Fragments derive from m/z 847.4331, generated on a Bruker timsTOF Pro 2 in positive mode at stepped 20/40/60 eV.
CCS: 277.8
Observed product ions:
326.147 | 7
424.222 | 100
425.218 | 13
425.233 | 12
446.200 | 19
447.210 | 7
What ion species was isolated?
[2M+H]+
What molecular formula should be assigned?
C22H28F3N3O2
What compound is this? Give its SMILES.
CCC(CC)C(=O)N1CCC(NC(=O)c2cc3cc(C(F)(F)F)ccc3n2C)CC1
